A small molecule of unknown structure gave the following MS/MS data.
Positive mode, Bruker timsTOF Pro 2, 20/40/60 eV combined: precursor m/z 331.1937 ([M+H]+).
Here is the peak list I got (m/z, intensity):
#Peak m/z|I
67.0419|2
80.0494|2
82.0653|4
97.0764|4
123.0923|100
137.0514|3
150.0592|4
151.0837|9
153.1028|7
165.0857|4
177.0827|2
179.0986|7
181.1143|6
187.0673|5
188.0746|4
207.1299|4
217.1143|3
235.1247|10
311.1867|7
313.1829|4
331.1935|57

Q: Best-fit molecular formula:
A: C18H23FN4O
Q: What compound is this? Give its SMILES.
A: Cc1cc(C)n(C(C)C(=O)Nc2c(F)cccc2N2CCCC2)n1
